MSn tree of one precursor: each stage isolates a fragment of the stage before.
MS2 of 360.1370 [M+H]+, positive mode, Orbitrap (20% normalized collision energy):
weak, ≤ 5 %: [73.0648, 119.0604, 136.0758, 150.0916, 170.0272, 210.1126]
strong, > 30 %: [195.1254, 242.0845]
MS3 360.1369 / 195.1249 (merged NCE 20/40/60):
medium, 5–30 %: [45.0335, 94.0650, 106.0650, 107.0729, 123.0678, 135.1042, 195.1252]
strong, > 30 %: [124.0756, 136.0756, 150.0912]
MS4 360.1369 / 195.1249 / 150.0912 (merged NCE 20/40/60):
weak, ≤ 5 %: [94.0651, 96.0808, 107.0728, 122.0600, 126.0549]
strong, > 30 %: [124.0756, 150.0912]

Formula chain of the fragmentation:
C18H22N3O3S+, minus C7H5N2OS gives C11H17NO2+, minus C2H5O gives C9H12NO+
Q: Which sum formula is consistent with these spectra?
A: C18H21N3O3S
Q: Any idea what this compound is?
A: Rabeprazole
Q: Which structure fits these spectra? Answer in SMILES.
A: COCCCOc1ccnc(C[S+]([O-])c2nc3ccccc3[nH]2)c1C
